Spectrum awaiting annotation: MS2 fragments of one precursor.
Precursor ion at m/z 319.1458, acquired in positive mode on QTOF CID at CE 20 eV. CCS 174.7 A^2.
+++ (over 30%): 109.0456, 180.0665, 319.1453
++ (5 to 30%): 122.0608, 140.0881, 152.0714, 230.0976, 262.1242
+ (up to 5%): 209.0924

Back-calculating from [M+H]+, 319.1458 - 1.0073 yields a neutral mass of 318.1385 Da.
formula_candidates=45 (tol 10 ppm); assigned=C17H19FN2O3; error=+1.7 ppm; rdbe=9
Main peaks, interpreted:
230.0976 C14H13FNO+, loss of C3H7NO2
209.0924 C10H13N2O3+, loss of C7H7F
180.0665 C9H10NO3+, loss of C8H10FN
140.0881 C8H11FN+, loss of C9H9NO3
109.0456 C7H6F+, loss of C10H14N2O3; fluorobenzyl
Substructures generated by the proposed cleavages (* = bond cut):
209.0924 *N(C)C(=O)c1[nH]c(C)c(C(=O)OC)c1C
180.0665 *C(=O)c1[nH]c(C)c(C(=O)OC)c1C
140.0881 *N(C)Cc1ccc(F)cc1
109.0456 *Cc1ccc(F)cc1
Everything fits COC(=O)c1c(C)[nH]c(C(=O)N(C)Cc2ccc(F)cc2)c1C, a C17H19FN2O3 molecule.
